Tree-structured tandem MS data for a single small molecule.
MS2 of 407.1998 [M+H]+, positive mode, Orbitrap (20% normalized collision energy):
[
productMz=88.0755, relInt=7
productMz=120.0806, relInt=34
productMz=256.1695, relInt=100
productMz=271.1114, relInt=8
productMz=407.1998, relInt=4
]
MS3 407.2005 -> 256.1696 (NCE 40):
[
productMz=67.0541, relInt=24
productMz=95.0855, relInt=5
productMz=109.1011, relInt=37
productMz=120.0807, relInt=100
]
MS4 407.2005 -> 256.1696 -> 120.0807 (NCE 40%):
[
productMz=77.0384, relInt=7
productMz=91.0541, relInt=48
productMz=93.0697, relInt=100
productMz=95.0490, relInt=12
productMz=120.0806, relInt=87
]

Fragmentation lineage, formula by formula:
C21H31N2O4S+ -(C4H9NO3S)-> C17H22NO+ -(C9H12O)-> C8H10N+
1. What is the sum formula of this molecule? C21H30N2O4S
2. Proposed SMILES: O=C(CC1CC2CCC1C2)NCc1ccccc1CS(=O)(=O)N1CCOCC1
